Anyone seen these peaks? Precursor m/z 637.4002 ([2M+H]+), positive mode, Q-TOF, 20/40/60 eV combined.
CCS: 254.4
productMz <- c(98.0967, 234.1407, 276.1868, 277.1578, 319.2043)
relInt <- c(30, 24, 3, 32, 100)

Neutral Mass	318.1968
Formula	C16H23FN6
Smiles	CC(C)n1nnnc1-c1ccc(NC2CCN(C)CC2)cc1F
Name	N-{3-fluoro-4-[1-(propan-2-yl)-1H-1,2,3,4-tetrazol-5-yl]phenyl}-1-methylpiperidin-4-amine
